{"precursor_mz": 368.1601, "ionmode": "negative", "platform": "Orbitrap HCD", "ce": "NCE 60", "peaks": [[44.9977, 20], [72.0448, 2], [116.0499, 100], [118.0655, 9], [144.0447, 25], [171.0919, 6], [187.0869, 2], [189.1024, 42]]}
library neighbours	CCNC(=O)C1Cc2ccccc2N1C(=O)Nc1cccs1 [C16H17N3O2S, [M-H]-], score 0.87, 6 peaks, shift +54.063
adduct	[M+HCOO]-
neutral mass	323.1634
formula	C19H21N3O2
fragments	189.1024 C11H13N2O-; 171.0919 C11H11N2-; 144.0447 C9H6NO-; 118.0655 C8H8N-; 116.0499 C8H6N-
smiles	CCNC(=O)C1Cc2ccccc2N1C(=O)NCc1ccccc1
